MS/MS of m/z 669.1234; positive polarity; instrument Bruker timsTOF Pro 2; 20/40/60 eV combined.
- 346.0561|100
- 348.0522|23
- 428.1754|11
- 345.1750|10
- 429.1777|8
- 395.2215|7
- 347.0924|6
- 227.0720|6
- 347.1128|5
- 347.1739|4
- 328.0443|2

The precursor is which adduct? [2M+Na]+. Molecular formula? C14H14ClN3O4. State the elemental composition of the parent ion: C28H28Cl2N6NaO8+.
